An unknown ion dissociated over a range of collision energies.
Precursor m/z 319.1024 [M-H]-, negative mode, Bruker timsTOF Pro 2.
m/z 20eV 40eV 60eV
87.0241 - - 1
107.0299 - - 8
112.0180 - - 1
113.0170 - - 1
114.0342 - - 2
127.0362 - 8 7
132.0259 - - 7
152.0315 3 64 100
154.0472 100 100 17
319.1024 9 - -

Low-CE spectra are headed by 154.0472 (C8H6F2N-); high-CE spectra are headed by 152.0315 (C8H4F2N-).
- Molecular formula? C15H14F2N4O2
- What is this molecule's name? 2-(4,6-difluoro-2,3-dihydro-1H-indol-1-yl)-N-(1,5-dimethyl-1H-pyrazol-3-yl)-2-oxoacetamide
- Proposed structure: Cc1cc(NC(=O)C(=O)N2CCc3c(F)cc(F)cc32)nn1C
